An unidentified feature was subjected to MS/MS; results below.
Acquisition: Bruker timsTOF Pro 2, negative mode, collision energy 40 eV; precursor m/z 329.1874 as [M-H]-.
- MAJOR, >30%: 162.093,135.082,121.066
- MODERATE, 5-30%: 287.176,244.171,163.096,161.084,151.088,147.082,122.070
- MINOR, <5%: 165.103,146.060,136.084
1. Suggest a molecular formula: C19H26N2O3
2. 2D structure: CC(=O)NC1(C(=O)NC2COc3c2ccc(C)c3C)CCCCC1
